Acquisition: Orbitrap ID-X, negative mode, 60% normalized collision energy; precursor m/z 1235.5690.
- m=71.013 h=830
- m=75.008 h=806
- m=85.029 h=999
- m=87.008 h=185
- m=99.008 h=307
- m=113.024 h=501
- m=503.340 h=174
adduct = [M-H]-
formula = C58H92O28
diagnostic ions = 113.024 = hexuronic-acid or hexose ring fragment
class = Prenol lipids / Terpene glycosides
name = Butyroside C
smiles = O1CC(O)C(O)C(OC2OC(C)C(OC3OCC(O)C(OC4OC(C)C(O)C(O)C4O)C3O)C(O)C2O)C1OC(=O)C12CCC(C)(C)CC1C1=CCC3C4(C)CC(O)C(OC5OC(C(=O)O)C(O)C(O)C5O)C(C)(CO)C4C(O)CC3(C)C1(C)CC2
reported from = Mimusops laurifolia, Mimusops elengi
